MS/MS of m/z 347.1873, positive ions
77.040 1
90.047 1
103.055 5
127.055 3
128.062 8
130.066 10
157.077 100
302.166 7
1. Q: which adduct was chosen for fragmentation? [M+H]+
2. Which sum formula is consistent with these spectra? C21H22N4O
3. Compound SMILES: c1ccn(-c2ccc(CN3c4ccccc4C(C(N)=O)CC3C)cc2)n1
4. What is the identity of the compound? 2-methyl-1-{[4-(1H-pyrazol-1-yl)phenyl]methyl}-1,2,3,4-tetrahydroquinoline-4-carboxamide
5. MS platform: Bruker timsTOF Pro 2
6. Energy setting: 20/40/60 eV combined
7. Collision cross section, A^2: 185.2
